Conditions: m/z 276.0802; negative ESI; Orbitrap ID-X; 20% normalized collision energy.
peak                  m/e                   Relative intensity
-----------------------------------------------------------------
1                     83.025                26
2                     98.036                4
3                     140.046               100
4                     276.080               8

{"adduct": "[M-H]-", "formula": "C13H15N3O2S", "fragments": "140.046 C5H6N3O2-; 98.036 C3H4N3O-; 83.025 C3H3N2O-", "class": "Benzenoids / Benzene and substituted derivatives", "smiles": "CC(=O)NC1=NN(C(C)=O)C(C)(c2ccccc2)S1"}
